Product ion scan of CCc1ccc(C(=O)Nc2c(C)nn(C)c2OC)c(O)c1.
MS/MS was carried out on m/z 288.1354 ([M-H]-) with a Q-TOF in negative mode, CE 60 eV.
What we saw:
- MZ 83.025 | height 0.586
- MZ 96.055 | height 0.027 | id C4H6N3-
- MZ 106.041 | height 0.136 | id C5H4N3-
- MZ 119.046 | height 0.121
- MZ 119.049 | height 0.020 | id C8H7O-
- MZ 120.058 | height 1.000 | id C6H6N3-
- MZ 125.058 | height 0.241 | id C5H7N3O-
- MZ 125.062 | height 0.108
